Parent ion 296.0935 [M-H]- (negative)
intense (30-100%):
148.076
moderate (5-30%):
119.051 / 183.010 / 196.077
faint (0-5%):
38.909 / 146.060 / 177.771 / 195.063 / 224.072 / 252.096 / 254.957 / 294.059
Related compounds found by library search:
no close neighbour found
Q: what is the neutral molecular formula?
C17H15NO4
Precursor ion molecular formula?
C17H14NO4-
Main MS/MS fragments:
224.072 C14H10NO2-, 196.077 C13H10NO-, 148.076 C9H10NO-, 119.051 C8H7O-
Structure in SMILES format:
Cc1ccc2c(c1)OCCN2C(=O)c1cccc(C(=O)O)c1
Instrument:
Bruker timsTOF Pro 2
Energy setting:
40 eV
CCS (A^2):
267.2
